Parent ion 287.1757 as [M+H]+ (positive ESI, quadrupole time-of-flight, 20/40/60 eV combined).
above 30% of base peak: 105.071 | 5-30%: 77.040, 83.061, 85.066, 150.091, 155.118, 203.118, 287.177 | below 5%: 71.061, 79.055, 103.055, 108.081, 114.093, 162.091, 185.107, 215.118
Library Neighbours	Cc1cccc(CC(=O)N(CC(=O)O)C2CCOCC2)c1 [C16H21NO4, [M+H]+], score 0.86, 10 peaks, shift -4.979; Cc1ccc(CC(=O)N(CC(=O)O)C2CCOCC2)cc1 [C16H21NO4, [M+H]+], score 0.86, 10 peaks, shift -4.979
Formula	C17H22N2O2
Fragments	203.118 C12H15N2O+, 155.118 C8H15N2O+, 150.091 C9H12NO+, 105.071 C8H9+, 77.040 C6H5+
Smiles	Cc1cccc(CC(=O)N(CCC#N)C2CCOCC2)c1
Name	N-(2-cyanoethyl)-2-(3-methylphenyl)-N-(oxan-4-yl)acetamide
